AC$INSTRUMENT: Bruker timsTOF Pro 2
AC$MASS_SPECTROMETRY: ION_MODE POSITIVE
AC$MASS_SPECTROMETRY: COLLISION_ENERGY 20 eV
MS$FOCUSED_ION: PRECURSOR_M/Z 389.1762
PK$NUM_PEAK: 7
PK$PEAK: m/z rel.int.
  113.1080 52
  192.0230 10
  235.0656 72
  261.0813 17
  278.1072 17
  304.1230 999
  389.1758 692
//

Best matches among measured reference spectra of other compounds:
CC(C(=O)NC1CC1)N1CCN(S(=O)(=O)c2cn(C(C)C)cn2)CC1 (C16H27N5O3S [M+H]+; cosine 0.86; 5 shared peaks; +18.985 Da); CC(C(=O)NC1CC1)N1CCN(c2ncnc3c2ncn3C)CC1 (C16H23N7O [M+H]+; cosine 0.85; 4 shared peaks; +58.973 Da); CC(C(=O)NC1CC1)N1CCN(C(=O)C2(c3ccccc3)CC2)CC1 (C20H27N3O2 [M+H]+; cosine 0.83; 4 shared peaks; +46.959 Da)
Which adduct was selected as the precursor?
[M+H]+
Calculate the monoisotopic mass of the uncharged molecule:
388.1681
Composition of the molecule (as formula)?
C18H24N6O2S
Which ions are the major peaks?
304.1230 C14H18N5OS+; 235.0656 C10H11N4OS+; 113.1080 C6H13N2+
What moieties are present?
amide; tertiary amine; piperazine; pyrazole; thiazole
Canonical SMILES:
CC(C(=O)NC1CC1)N1CCN(C(=O)c2csc(-c3cnn(C)c3)n2)CC1
